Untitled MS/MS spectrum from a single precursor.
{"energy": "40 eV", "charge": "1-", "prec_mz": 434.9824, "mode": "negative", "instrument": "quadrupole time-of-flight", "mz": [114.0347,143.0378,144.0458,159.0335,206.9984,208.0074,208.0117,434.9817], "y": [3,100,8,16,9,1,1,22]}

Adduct [M-H]- -> M = 434.9824 + 1.0073 = 435.9897 Da
Elemental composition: C18H14BrFN2O3S, +1.0 ppm, RDBE 12.
Subformula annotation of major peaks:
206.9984 C9H5NO3S-, loss of C9H8BrFN
144.0458 C9H6NO-, loss of C9H7BrFNO2S
143.0378 C9H5NO-, loss of C9H8BrFNO2S
114.0347 C8H4N-, loss of C10H9BrFNO3S
Answer: C18H14BrFN2O3S, O=c1ccc2cc(S(=O)(=O)N3CCc4c(Br)ccc(F)c4C3)ccc2[nH]1
